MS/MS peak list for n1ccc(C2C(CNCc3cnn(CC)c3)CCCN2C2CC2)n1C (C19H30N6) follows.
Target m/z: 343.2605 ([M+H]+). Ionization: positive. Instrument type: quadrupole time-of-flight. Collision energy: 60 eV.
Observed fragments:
over 30%: [81.0458 [C4H5N2+]; 109.0770 [C6H9N2+]]
5 to 30%: [95.0618 [C5H7N2+]; 149.1086 [C9H13N2+]]
up to 5%: [93.0584 [C6H7N+]; 94.0659 [C6H8N+]; 121.0767 [C7H9N2+]; 124.1132 [C8H14N+]; 133.0764 [C8H9N2+]; 135.0923 [C8H11N2+]]
Collision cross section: 184.5
